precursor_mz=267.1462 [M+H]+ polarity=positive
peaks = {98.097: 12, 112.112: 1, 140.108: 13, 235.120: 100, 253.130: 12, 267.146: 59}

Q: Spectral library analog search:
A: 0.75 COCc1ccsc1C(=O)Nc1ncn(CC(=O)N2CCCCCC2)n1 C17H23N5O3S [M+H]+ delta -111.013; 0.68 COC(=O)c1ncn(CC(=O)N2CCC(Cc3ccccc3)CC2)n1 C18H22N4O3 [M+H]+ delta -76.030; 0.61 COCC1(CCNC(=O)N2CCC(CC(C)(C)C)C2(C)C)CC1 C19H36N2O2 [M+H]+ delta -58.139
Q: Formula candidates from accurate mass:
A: C12H18N4O3 (+3.9 ppm), C10H15FN8 (-5.4 ppm), C12H26O2S2 (+5.6 ppm), C7H19ClN8O (+7.1 ppm); 12 CHNOPSFCl formulas within 10 ppm
Q: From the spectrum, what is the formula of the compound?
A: C12H18N4O3
Q: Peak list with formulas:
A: 253.130 C11H17N4O3+, 235.120 C11H15N4O2+, 140.108 C8H14NO+, 98.097 C6H12N+
Q: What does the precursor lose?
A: CH4O (methanol) to 235.120
Q: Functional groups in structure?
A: ester, amide, methoxy
Q: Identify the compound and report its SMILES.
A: COC(=O)c1ncn(CC(=O)N2CCCCCC2)n1
Q: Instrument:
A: Bruker timsTOF Pro 2
Q: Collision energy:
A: 20 eV
